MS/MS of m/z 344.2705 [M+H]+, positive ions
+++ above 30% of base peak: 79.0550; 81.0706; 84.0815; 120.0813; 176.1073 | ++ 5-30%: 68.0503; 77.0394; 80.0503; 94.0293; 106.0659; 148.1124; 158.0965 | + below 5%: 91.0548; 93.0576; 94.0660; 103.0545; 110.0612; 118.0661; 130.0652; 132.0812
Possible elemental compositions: C21H33N3O (+2.5 ppm), C20H38ClNO (-2.8 ppm), C11H31F2N9O (+3.7 ppm), C16H33F4N3 (+6.3 ppm), C18H37N3OS (-7.3 ppm); 8 CHNOPSFCl formulas within 10 ppm. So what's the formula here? C21H33N3O. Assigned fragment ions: 176.1073 C11H14NO+, 120.0813 C8H10N+, 84.0815 C5H10N+, 81.0706 C6H9+, 79.0550 C6H7+. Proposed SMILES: C1CC(C(=O)N2CCC(NC3CCCC3)CC2)CCC1n1cccc1. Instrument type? Bruker timsTOF Pro 2. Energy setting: 60 eV. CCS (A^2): 188.5.
